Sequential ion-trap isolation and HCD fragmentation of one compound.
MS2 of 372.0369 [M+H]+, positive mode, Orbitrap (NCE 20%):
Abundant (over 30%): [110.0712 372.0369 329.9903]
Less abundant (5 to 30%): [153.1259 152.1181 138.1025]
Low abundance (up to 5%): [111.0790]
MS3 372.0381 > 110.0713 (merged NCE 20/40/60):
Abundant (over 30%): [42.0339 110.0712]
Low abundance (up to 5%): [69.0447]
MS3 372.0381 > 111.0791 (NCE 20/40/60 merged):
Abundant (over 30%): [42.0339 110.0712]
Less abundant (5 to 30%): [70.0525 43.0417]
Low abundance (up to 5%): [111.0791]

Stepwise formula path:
C14H19BrN3O2S+ -(C9H11BrO2S)-> C5H8N3+
C14H19BrN3O2S+ -(C9H10BrO2S)-> C5H9N3+
Formula: C14H18BrN3O2S. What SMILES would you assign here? Cc1nn(C(C)C)c(C)c1NS(=O)(=O)c1ccc(Br)cc1.
